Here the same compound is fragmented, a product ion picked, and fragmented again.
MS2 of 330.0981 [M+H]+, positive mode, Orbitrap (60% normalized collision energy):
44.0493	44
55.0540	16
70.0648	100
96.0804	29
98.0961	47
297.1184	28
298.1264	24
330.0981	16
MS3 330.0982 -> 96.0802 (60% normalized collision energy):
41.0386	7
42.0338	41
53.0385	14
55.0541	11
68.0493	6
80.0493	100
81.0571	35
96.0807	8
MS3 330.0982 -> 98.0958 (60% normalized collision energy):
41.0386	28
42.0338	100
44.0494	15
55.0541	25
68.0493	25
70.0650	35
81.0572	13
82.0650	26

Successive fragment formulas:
C18H20NOS2+ -(C12H10OS2)-> C6H10N+
C18H20NOS2+ -(C12H8OS2)-> C6H12N+
{"formula": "C18H19NOS2", "smiles": "CN1CCC(c2ccc3c(c2)CSc2sccc2C3=O)CC1", "name": "7-(1-methyl-4-piperidinyl)thieno[2,3-c][2]benzothiepin-4(9H)-one"}
